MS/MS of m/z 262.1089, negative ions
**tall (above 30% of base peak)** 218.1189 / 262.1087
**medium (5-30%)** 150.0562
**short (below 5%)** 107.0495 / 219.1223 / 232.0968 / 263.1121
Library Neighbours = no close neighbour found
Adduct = [M-H]-
Formula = C14H17NO4
Fragments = 218.1189 C13H16NO2-, 150.0562 C8H8NO2-
Rdbe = 7
Groups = carboxylic acid, amide, methoxy, benzene ring, pyrrolidine
Smiles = C(=O)(O)C1(C)CCN(C(=O)c2cccc(OC)c2)C1
Instrument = Bruker timsTOF Pro 2
Collision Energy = 20 eV
Ccs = 161.9
